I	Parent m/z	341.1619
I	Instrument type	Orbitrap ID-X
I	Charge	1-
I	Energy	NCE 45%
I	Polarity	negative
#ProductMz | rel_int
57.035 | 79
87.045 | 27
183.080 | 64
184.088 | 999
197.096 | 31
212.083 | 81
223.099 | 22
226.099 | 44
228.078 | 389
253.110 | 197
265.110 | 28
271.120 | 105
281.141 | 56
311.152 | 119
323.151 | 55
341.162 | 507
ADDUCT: [M-H]-
CANDIDATE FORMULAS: C18H22N4O3 (0.0 ppm), C17H30Cl2F2 (-0.3 ppm), C10H26N6O5S (+1.9 ppm), C12H23N8O2P (+3.0 ppm), C15H28F2O4S (+4.5 ppm); 25 CHNOPSFCl formulas within 5 ppm
FORMULA: C18H22N4O3
FRAGMENTS: 311.152 C17H19N4O2-, 271.120 C14H15N4O2-, 253.110 C14H13N4O-, 228.078 C12H10N3O2-, 184.088 C11H10N3-
NEUTRAL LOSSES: CH2O (formaldehyde) to 311.152
SMILES: O=C(c1ccc(-c2n[nH]c(C3CC3)n2)cc1)N1CCOCC1CCO
